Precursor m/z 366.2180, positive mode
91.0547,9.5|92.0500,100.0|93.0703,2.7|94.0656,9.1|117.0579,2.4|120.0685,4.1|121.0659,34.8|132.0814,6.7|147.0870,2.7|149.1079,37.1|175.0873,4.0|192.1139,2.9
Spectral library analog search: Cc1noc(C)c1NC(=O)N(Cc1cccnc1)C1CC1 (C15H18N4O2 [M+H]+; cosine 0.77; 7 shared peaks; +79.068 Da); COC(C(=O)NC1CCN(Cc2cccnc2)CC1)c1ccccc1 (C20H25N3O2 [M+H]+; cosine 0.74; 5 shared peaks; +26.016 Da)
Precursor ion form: [M+H]+
Possible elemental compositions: C22H27N3O2 (+1.1 ppm), C12H25F2N9O2 (+2.2 ppm), C11H27N9O5 (-7.6 ppm), C19H31N3O2S (-8.1 ppm), C19H28F5N (-9.5 ppm); 34 CHNOPSFCl formulas within 10 ppm
Proposed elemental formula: C22H27N3O2
Annotate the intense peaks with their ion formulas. 149.1079 C9H13N2+, 121.0659 C8H9O+, 94.0656 C6H8N+, 92.0500 C6H6N+, 91.0547 C7H7+
What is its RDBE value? 11
Putative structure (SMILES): c1ncccc1CN(C(=O)NCC1(c2ccccc2OC)CCC1)C1CC1
Instrument: Bruker timsTOF Pro 2
Energy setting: 40 eV
CCS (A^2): 184.1
